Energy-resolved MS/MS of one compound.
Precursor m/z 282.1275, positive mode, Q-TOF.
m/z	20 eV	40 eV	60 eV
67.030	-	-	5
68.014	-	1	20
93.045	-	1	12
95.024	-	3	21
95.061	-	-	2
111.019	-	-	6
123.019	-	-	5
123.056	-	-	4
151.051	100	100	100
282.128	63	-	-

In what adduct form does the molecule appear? [M+H]+
Give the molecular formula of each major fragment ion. 151.051 C7H7N2O2+; 95.024 C4H3N2O+; 93.045 C5H5N2+; 68.014 C3H2NO+
Anyone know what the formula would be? C13H19N3O2S
Connectivity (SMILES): C1(C)CN(C(=O)c2cc3n(n2)CCCO3)CC(C)S1
Compound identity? 2,6-dimethyl-4-{5H,6H,7H-pyrazolo[3,2-b][1,3]oxazine-2-carbonyl}thiomorpholine
